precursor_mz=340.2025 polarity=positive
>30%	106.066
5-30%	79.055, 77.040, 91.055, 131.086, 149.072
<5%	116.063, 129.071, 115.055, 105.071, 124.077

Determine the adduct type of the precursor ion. [M+H]+. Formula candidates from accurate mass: C20H25N3O2 (+1.6 ppm), C17H29N3O2S (-8.3 ppm), C16H21N9 (+9.5 ppm); 29 CHNOPSFCl formulas within 10 ppm. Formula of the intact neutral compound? C20H25N3O2. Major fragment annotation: 106.066 C7H8N+, 79.055 C6H7+, 77.040 C6H5+. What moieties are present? urea, benzene ring, pyridine, morpholine. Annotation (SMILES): Cc1cccc(CNC(=O)N2CCOC(CCc3ccccc3)C2)n1. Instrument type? Bruker timsTOF Pro 2. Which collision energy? 60 eV. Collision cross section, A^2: 181.5.
